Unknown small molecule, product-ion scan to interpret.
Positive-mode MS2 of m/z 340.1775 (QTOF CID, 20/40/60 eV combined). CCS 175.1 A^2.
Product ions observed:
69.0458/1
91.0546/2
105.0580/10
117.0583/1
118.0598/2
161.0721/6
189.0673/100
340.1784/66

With [M+H]+ as the ion type, we get M = 340.1775 - 1.0073 = 339.1702.
33 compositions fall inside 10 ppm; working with C18H21N5O2 (+2.1 ppm; RDBE 11).
With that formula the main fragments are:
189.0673 C10H9N2O2+, loss of C8H13N3
161.0721 C9H9N2O+, loss of C9H13N3O
105.0580 C7H7N+, loss of C11H15N4O2
Fragments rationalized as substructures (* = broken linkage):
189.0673 *C(=O)c1ccc(N2CCNC2=O)cc1
161.0721 *c1ccc(N2CCNC2=O)cc1
Matched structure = rac-N-[(1R,2S)-2-(1H-imidazol-1-yl)cyclopentyl]-4-(2-oxoimidazolidin-1-yl)benzamide, C18H21N5O2, O=C(NC1CCCC1n1ccnc1)c1ccc(N2CCNC2=O)cc1
